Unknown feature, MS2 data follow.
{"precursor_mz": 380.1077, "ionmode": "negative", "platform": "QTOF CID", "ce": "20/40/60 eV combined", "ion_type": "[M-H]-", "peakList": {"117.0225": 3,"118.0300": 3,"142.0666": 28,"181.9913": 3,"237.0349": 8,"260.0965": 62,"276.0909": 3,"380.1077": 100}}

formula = C20H19N3O3S
groups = amide; sulfonamide; benzene ring; pyridine
smiles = Cc1cc(C(=O)Nc2ccc(S(=O)(=O)NC3CC3)cc2)c2ccccc2n1
